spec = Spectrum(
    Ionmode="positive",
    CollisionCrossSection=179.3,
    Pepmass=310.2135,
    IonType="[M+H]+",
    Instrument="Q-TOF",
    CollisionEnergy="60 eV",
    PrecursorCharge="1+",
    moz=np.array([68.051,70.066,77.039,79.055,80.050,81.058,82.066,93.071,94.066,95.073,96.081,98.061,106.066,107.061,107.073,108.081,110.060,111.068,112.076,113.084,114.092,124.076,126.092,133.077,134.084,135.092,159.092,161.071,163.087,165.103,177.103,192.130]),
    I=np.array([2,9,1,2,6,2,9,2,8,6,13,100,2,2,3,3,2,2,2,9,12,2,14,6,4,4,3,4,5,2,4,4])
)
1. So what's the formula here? C16H27N3O3
2. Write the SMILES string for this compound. CNC(=O)C1(COC)CCCN1Cc1cc(C(C)(C)C)on1
3. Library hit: 1-[(5-tert-butyl-1,2-oxazol-3-yl)methyl]-2-(methoxymethyl)-N-methylpyrrolidine-2-carboxamide
